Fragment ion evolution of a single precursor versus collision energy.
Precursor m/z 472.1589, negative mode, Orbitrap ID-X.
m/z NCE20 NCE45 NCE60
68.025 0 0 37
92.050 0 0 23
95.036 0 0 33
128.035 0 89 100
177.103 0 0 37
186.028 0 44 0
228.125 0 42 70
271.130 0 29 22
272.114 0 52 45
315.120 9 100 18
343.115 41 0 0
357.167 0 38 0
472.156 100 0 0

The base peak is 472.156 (C20H22N7O7-) when the collision energy is low and 128.035 (C5H6NO3-) when it is high.
Precursor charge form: [M-H]-
Elemental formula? C20H23N7O7
Predicted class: Organoheterocyclic compounds > Pteridines and derivatives > Pterins and derivatives
Which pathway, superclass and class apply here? Alkaloids / Pseudoalkaloids / pteridine alkaloids
Give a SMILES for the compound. Nc1nc(=O)c2c([nH]1)NCC(CNc1ccc(C(=O)NC(CCC(=O)O)C(=O)O)cc1)N2C=O
Identity: Calcium levofolinate
